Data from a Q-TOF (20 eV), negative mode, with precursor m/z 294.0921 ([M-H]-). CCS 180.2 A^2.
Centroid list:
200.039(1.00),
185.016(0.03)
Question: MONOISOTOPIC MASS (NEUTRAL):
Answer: 295.0991
Question: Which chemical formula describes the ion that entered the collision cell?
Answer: C13H16N3O3S-
Question: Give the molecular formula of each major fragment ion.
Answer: 200.039 C8H10NO3S-
Question: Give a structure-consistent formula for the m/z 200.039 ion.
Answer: C8H10NO3S-
Question: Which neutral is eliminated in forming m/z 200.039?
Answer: C5H6N2
Question: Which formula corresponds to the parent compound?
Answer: C13H17N3O3S
Question: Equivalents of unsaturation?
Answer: 7
Question: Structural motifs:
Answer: methoxy; sulfonamide; benzene ring; imidazole
Question: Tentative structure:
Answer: COc1ccc(S(=O)(=O)NC(C)c2ncc[nH]2)c(C)c1
Question: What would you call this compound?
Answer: N-[(1R)-1-(1H-imidazol-2-yl)ethyl]-4-methoxy-2-methylbenzene-1-sulfonamide
